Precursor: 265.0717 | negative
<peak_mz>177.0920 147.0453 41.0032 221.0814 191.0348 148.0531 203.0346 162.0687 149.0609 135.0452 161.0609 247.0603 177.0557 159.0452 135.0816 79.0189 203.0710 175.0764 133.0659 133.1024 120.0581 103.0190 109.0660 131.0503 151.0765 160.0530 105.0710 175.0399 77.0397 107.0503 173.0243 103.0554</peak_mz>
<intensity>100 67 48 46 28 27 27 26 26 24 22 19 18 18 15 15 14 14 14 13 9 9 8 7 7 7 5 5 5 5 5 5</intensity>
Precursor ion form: [M-H]-. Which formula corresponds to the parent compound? C13H14O6. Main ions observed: 221.0814 C12H13O4-, 191.0348 C10H7O4-, 177.0920 C11H13O2-, 147.0453 C9H7O2-, 41.0032 C2HO-. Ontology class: Benzoic acids and derivatives. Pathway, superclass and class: Shikimates and Phenylpropanoids / Coumarins. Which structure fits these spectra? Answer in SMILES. Cc1c(O)c(C(=O)O)c(O)c2c1C(C)C(C)OC2=O. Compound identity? Dihydrocitrinone. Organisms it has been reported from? Penicillium citrinum. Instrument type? Orbitrap ID-X. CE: NCE 60%.
